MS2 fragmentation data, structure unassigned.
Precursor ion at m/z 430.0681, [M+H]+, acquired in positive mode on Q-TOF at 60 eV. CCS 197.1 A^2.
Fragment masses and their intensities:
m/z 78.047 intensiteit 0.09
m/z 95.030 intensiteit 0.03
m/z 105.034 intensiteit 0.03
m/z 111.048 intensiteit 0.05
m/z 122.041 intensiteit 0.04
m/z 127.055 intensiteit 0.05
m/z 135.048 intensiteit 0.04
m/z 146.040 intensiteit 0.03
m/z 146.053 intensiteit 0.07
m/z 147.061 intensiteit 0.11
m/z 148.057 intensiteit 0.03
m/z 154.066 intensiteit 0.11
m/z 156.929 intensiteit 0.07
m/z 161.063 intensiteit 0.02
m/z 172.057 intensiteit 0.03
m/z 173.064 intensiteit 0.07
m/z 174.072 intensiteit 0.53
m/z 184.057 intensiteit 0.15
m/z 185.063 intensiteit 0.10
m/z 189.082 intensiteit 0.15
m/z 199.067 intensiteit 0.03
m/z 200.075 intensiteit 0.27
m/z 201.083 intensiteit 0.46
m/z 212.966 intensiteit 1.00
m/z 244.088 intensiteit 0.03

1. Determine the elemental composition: C19H17BrFN5O
2. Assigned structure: c1(-n2cnc3c2CCN(C(=O)c2nn4c(c2Br)CCC4)C3)ccc(F)cc1
